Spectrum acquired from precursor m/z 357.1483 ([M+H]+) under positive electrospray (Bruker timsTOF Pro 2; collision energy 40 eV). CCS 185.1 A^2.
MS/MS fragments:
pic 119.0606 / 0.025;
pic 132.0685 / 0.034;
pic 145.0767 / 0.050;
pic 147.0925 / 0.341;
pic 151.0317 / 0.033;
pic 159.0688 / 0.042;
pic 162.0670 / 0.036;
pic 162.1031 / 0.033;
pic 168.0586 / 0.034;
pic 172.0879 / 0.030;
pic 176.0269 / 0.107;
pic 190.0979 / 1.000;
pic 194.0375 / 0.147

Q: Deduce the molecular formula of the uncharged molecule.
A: C19H21ClN4O
Q: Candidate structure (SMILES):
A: O=C(NC1CCN(c2ccccn2)C1)N1CCc2ccc(Cl)cc2C1
